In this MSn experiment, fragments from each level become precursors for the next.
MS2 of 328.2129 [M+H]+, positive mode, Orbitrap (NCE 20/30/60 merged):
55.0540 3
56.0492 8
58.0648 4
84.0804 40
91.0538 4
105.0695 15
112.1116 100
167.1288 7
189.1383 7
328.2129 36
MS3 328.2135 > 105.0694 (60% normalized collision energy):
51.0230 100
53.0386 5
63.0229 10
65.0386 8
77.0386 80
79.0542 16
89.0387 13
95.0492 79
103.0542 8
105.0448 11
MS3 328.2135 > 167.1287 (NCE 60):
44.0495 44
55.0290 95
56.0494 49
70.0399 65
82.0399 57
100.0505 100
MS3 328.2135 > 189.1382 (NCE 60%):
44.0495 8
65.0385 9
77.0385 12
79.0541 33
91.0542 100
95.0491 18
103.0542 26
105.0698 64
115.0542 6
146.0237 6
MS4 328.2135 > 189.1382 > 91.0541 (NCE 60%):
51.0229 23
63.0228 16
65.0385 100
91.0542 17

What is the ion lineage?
C18H26N5O+ -(C10H17N5O)-> C8H9+
C18H26N5O+ -(C10H11NO)-> C8H15N4+
1. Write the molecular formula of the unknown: C18H25N5O
2. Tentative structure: C(Cn1cc(C(=O)NC2CCCN(CC)C2)nn1)c1ccccc1
